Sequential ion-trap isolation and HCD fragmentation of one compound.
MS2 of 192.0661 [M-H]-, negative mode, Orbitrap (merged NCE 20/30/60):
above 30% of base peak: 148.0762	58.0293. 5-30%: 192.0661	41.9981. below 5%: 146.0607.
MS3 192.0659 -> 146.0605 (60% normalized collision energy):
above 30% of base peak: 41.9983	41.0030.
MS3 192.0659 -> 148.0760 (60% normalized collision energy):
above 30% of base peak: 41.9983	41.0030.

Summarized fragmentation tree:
C10H10NO3- -(CH2O2)-> C9H8NO-
C10H10NO3- -(CO2)-> C9H10NO-
Formula	C10H11NO3
Smiles	CC(=O)NCc1ccc(C(=O)O)cc1
Name	4-(acetamidomethyl)benzoic acid
